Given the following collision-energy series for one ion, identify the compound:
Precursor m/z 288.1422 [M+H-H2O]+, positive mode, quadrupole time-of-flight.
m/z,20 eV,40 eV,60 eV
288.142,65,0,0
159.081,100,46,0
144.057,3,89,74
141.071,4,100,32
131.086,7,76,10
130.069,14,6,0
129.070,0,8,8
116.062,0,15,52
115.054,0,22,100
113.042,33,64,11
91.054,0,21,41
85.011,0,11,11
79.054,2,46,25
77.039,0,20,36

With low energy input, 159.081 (C11H11O+) is the prominent product ion; with high energy input, 115.054 (C9H7+) is.
{"fragments": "159.081 C11H11O+; 144.057 C10H8O+; 141.071 C11H9+; 131.086 C10H11+; 130.069 C6H12NS+; 116.062 C9H8+; 115.054 C9H7+; 113.042 C6H9S+", "formula": "C17H23NO2S", "name": "N-[(4-hydroxythian-4-yl)methyl]-2-(2-methylphenyl)cyclopropane-1-carboxamide", "smiles": "Cc1ccccc1C1CC1C(=O)NCC1(O)CCSCC1"}
